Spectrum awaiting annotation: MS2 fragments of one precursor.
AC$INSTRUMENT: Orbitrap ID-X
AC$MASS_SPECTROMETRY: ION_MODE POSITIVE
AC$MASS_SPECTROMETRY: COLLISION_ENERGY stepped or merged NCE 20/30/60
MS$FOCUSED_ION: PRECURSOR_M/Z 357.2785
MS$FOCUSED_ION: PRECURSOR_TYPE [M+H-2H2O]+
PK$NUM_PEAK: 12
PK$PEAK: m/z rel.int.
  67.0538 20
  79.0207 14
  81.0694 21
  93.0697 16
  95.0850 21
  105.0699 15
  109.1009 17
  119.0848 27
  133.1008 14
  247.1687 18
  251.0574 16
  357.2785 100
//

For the [M+H-2H2O]+ case the neutral comes to 357.2785 + 35.0139 = 392.2924 Da.
5 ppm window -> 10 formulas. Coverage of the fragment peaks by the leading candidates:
C24H40O4 -0.8 ppm, 85%
C18H41N4O3P +1.8 ppm, 85%
C17H40N6O2S -2.5 ppm, 85%
Coverage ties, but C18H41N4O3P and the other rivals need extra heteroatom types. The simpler C24H40O4 is right (-0.8 ppm; RDBE 5).
How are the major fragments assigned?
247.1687 C16H23O2+, loss of C8H14
119.0848 C9H11+, loss of C15H26O2
109.1009 C8H13+, loss of C16H24O2
95.0850 C7H11+, loss of C17H26O2
93.0697 C7H9+, loss of C17H28O2
81.0694 C6H9+, loss of C18H28O2
67.0538 C5H7+, loss of C19H30O2
Pieces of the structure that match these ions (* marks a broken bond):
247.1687 *C1C2C(O)CC3CCCCC3(C)C2CC(O)C1(*)C
109.1009 *CC1CCCCC1(*)C
95.0850 *C1CCCCC1(*)C
93.0697 *C1CCCCC1(*)C
Thus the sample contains Isodeoxycholic acid (C24H40O4), drawn as CC(CCC(=O)O)C1CCC2C3C(O)CC4CCCCC4(C)C3CC(O)C12C.
What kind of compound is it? Lipids and lipid-like molecules / Steroids and steroid derivatives
